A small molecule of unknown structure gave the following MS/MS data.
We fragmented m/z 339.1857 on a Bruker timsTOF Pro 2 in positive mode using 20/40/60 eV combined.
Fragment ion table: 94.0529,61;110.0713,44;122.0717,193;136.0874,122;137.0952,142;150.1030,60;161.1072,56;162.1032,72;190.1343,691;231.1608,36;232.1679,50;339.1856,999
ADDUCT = [M+H]+
NEUTRAL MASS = 338.1776
FRAGMENTS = 190.1343 C11H16N3+; 162.1032 C9H12N3+; 161.1072 C10H13N2+; 150.1030 C8H12N3+; 136.0874 C7H10N3+; 122.0717 C6H8N3+; 110.0713 C5H8N3+; 94.0529 C5H6N2+
FORMULA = C16H26N4O2S
GROUPS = aniline nitrogen, sulfonamide, pyrimidine
SMILES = Cc1cc(N2CCCC(N(C3CCC3)S(C)(=O)=O)CC2)ncn1
